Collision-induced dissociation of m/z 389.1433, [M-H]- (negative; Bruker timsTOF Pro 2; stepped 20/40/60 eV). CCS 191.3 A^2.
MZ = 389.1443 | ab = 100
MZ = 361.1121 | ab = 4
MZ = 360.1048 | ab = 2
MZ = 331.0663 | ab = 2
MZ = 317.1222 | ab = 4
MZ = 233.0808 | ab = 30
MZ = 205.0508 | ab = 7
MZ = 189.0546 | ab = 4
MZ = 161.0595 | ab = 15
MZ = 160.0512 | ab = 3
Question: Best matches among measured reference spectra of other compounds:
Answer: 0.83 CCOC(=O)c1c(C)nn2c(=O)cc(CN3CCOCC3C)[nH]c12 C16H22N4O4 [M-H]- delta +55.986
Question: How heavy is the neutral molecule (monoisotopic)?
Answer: 390.1503
Question: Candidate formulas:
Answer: C19H20F2N4O3 (+0.6 ppm), C15H29Cl2FN2O4 (+4.4 ppm), C11H21F3N6O6 (+8.0 ppm); 120 CHNOPSFCl formulas within 10 ppm
Question: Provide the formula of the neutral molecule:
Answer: C19H20F2N4O3
Question: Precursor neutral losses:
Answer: C2H4 (ethylene) to 361.1121
Question: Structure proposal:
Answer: CCOC(=O)c1c(C)nn2c(=O)cc(CN(CC)c3ccc(F)c(F)c3)[nH]c12
